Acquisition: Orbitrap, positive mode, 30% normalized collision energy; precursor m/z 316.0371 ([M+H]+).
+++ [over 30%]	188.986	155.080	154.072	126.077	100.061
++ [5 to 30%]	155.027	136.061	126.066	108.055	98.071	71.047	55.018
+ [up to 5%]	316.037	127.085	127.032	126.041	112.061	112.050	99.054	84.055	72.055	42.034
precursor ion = C11H12Cl2N5O2+
formula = C11H11Cl2N5O2
smiles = c1(OC(C)C(=O)Nc2nnn(C)n2)ccc(Cl)cc1Cl
